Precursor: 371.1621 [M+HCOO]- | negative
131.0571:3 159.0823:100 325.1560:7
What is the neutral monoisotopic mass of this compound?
326.1630
Formula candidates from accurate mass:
C12H28ClN4O2P (+0.2 ppm), C16H29ClF2S (-2.3 ppm), C19H22N2O3 (+2.6 ppm), C15H28ClFO4 (-6.5 ppm), C14H22F4N2O2 (+6.6 ppm); 40 CHNOPSFCl formulas within 10 ppm
Elemental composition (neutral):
C19H22N2O3
Q: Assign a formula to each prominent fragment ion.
325.1560 C19H21N2O3-; 159.0823 C11H11O-
Can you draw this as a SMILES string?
Cc1noc(C)c1CCNC(=O)C1CC12CCOc1ccccc12
MS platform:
Bruker timsTOF Pro 2
Collision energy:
40 eV
CCS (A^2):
189.7
